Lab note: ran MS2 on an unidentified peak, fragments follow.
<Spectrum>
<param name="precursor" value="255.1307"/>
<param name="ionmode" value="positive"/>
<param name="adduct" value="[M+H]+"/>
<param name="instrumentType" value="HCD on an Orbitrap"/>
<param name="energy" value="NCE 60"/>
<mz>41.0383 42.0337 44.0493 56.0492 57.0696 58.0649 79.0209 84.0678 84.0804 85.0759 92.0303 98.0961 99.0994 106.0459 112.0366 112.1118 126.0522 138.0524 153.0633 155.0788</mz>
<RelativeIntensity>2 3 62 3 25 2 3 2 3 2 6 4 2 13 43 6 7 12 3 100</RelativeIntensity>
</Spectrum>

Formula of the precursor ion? C10H18F3N2O2+. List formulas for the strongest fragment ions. 155.0788 C5H10F3N2+, 138.0524 C5H7F3N+, 126.0522 C4H7F3N+, 112.1118 C7H14N+, 112.0366 C3H5F3N+, 106.0459 C4H6F2N+, 57.0696 C4H9+, 44.0493 C2H6N+. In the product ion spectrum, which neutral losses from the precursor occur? C5H8O2 (C5H8O2 (Boc group as isobutene + CO2)) to 155.0788. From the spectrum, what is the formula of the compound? C10H17F3N2O2. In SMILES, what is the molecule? CC(C)(C)OC(=O)N1CCNC(C(F)(F)F)C1.
